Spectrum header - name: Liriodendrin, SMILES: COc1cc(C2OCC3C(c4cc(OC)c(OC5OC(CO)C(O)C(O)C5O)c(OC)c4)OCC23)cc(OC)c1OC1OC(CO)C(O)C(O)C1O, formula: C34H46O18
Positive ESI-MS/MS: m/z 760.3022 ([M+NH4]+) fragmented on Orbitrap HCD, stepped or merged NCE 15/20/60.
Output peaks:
* 145.064  0.15 = C10H9O+
* 173.060  0.19 = C11H9O2+
* 190.062  0.14 = C11H10O3+
* 205.086  0.32 = C12H13O3+
* 217.086  0.12 = C13H13O3+
* 235.096  0.18 = C13H15O4+
* 265.107  1.00 = C14H17O5+
* 401.159  0.25 = C22H25O7+
